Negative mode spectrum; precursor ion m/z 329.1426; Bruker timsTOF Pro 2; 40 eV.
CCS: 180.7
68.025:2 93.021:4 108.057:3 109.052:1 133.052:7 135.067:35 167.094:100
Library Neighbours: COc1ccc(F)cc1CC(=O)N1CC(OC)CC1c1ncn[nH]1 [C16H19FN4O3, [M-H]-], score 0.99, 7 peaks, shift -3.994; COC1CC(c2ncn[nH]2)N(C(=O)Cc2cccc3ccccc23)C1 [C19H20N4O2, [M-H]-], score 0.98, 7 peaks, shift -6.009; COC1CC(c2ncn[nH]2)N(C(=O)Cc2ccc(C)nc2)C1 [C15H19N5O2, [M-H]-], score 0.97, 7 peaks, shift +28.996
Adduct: [M-H]-
Neutral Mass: 330.1492
Formula: C17H19FN4O2
Fragments: 167.094 C7H11N4O-, 135.067 C6H7N4-, 133.052 C6H5N4-
Smiles: COC1CC(c2ncn[nH]2)N(C(=O)CC=Cc2ccccc2F)C1
